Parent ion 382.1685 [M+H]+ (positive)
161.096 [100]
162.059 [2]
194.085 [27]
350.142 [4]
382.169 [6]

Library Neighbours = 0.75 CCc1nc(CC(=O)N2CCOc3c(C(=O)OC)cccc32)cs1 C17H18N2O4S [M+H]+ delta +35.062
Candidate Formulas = C19H27NO5S (+0.6 ppm), C18H25FN3O3P (-1.4 ppm), C12H21F6N5O2 (+3.4 ppm); 39 CHNOPSFCl formulas within 5 ppm
Formula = C19H27NO5S
Fragments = 350.142 C18H24NO4S+, 194.085 C7H16NO3S+, 161.096 C11H13O+
Groups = amide, sulfone, methoxy, benzene ring
Smiles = COCCN(C(=O)C1CC(C)(C)Oc2ccccc21)C1CCS(=O)(=O)C1
Name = N-(1,1-dioxo-1lambda6-thiolan-3-yl)-N-(2-methoxyethyl)-2,2-dimethyl-3,4-dihydro-2H-1-benzopyran-4-carboxamide
Instrument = Orbitrap ID-X
Collision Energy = NCE 20
